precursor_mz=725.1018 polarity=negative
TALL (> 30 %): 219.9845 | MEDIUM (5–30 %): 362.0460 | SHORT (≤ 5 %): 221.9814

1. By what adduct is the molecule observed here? [2M-H]-
2. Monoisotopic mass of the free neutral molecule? 363.0543
3. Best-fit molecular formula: C14H18ClNO6S
4. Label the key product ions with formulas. 219.9845 C7H7ClNO3S-
5. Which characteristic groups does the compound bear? carboxylic acid, methoxy, sulfonamide, benzene ring, aryl chloride
6. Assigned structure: COc1cc(Cl)ccc1S(=O)(=O)NCC1(C(=O)O)CCOCC1
7. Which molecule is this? 4-[(4-chloro-2-methoxybenzenesulfonamido)methyl]oxane-4-carboxylic acid
8. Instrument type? Bruker timsTOF Pro 2
9. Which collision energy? 60 eV
10. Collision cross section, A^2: 247.9
